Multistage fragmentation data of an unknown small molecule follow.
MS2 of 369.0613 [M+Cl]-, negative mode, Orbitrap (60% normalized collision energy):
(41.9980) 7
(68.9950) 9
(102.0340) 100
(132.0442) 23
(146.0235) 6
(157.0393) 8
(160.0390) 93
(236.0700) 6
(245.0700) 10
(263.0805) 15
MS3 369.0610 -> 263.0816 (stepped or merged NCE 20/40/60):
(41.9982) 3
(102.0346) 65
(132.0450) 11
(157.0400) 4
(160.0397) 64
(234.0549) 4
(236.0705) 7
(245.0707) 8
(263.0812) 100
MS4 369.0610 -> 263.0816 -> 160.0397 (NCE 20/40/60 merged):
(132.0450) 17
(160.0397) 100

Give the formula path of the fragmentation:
C17H13ClF3N2O2- -(CH2ClF3)-> C16H11N2O2- -(C7H5N)-> C9H6NO2-
Give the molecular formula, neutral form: C17H13F3N2O2. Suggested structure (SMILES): FC(F)(F)C(O)(CNC(=O)c1cccc(C#N)c1)c1ccccc1.
